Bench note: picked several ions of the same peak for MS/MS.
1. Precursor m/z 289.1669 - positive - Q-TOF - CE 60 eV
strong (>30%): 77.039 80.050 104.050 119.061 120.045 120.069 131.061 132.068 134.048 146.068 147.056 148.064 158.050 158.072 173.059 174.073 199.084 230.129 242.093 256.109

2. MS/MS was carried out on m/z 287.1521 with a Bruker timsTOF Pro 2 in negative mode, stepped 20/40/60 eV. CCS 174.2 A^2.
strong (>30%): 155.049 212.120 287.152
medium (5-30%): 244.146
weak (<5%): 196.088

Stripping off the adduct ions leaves 288.1596 from 289.1669 as [M+H]+; 288.1594 from 287.1521 as [M-H]-.
Candidate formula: C15H20N4O2
Annotated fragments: from the [M+H]+ precursor, 242.093 C13H12N3O2+; 148.064 C8H8N2O+; 147.056 C8H7N2O+; 120.069 C7H8N2+; 119.061 C7H7N2+
Can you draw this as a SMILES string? COc1ccccc1-n1nc(C(C)(C)C)cc1NC(N)=O
Which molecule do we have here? [3-tert-butyl-1-(2-methoxyphenyl)-1H-pyrazol-5-yl]urea
